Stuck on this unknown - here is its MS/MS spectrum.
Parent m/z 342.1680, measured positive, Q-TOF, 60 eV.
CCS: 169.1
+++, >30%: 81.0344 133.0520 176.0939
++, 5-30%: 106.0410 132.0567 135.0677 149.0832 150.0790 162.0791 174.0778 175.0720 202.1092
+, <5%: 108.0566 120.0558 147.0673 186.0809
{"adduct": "[M+H]+", "formula": "C16H19N7O2", "smiles": "Cn1ncc2c(N3CCN(C(=O)NCc4ccco4)CC3)ncnc21"}
